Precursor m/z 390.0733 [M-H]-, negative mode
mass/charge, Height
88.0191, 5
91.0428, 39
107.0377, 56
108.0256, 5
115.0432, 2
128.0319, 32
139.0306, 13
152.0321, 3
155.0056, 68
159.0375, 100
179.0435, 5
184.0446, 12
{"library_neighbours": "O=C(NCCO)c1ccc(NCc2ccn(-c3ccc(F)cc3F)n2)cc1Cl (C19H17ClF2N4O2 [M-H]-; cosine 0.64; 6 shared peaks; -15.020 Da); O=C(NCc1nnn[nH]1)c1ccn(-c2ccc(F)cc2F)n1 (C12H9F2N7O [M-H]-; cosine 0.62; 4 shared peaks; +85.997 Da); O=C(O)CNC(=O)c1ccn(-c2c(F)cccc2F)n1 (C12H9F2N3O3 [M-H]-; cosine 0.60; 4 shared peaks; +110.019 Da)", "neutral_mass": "391.0802", "formula": "C18H15F2N3O3S", "precursor_ion": "C18H14F2N3O3S-", "fragments": "139.0306 C9H3N2-; 91.0428 C6H5N-; 88.0191 C6H2N-", "smiles": "CCS(=O)(=O)c1ccc(NC(=O)c2cnn(-c3ccc(F)cc3F)c2)cc1", "instrument": "Bruker timsTOF Pro 2", "collision_energy": "60 eV", "ccs": "195.8"}
